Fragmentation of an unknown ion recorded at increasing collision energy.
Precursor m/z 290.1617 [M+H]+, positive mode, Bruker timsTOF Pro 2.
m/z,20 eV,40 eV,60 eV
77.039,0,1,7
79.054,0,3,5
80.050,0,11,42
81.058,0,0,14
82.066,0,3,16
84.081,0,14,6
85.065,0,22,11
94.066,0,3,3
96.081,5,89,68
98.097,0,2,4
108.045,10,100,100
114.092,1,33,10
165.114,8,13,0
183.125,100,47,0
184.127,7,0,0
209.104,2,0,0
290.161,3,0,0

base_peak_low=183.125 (C8H15N4O+); base_peak_high=108.045 (C6H6NO+)
{"fragments": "183.125 C8H15N4O+; 165.114 C8H13N4+; 114.092 C6H12NO+; 108.045 C6H6NO+; 96.081 C6H10N+; 85.065 C5H9O+; 84.081 C5H10N+; 82.066 C5H8N+", "formula": "C14H19N5O2", "smiles": "C1CCN(C(=O)c2[nH]ccc2C)CC1(O)Cn1ccnn1", "name": "1-(3-methyl-1H-pyrrole-2-carbonyl)-3-[(1H-1,2,3-triazol-1-yl)methyl]piperidin-3-ol"}
